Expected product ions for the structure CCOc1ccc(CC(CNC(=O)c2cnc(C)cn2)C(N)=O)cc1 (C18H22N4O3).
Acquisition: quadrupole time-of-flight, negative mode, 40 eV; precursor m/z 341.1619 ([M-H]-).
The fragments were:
mz,intensity
118.044,131
119.050,999
136.053,213
147.046,79
163.063,365
192.103,498
Collision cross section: 193.2
